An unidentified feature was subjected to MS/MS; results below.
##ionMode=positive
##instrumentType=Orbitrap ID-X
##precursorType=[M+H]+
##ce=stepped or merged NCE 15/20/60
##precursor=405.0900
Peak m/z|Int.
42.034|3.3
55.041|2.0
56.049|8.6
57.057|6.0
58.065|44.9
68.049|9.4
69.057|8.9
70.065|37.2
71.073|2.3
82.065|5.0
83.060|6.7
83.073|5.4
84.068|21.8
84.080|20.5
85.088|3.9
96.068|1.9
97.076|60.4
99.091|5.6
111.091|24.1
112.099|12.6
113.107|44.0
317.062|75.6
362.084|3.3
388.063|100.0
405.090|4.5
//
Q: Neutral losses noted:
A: H3N (ammonia) to 388.063
Q: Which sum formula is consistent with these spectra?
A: C14H20N4O6S2
Q: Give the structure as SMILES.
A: COC(=O)c1csc(S(=O)(=O)N2CCN(C(C)C(=O)NC(N)=O)CC2)c1
